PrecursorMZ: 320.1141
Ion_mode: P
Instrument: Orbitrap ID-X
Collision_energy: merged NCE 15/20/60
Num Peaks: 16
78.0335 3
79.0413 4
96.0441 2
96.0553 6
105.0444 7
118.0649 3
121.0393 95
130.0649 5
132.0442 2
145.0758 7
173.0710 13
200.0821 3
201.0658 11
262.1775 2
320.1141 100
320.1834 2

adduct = [M+H]+
formula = C17H13N5O2
smiles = Cc1c[nH]c(=O)n1-c1ccc(-c2nc(-c3cccnc3)no2)cc1
